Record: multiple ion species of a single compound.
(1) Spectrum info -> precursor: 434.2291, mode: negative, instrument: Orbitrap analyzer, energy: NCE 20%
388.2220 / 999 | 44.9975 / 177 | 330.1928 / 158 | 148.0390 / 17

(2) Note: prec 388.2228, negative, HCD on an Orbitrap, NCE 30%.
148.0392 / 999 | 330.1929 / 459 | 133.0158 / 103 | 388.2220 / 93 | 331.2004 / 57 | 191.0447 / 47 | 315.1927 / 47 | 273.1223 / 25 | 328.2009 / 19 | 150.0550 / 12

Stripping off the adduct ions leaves 389.2309 from 434.2291 as [M+HCOO]-, 389.2301 from 388.2228 as [M-H]-.
1. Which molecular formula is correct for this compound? C21H31N3O4
2. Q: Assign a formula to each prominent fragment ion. from the [M-H]- precursor, 331.2004 C19H27N2O3-, 330.1929 C19H26N2O3-, 315.1927 C18H25N3O2-, 191.0447 C9H7N2O3-, 148.0392 C8H6NO2-
3. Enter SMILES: COc1cc(C=NNC(=O)C2CCC(C(C)(C)C)CC2)ccc1OCC(N)=O
